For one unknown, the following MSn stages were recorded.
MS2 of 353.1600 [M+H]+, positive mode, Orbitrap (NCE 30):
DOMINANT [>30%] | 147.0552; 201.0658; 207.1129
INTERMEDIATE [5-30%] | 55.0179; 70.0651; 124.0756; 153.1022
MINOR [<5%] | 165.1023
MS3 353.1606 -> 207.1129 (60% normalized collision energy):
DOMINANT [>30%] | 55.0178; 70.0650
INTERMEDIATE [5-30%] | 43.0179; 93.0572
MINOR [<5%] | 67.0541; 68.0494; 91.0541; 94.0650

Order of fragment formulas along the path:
C19H21N4O3+ -(C8H6N2O)-> C11H15N2O2+
1. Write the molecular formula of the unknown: C19H20N4O3
2. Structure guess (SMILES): Cc1cc(C2CCCN2C(=O)CCn2cnc3ccccc3c2=O)no1
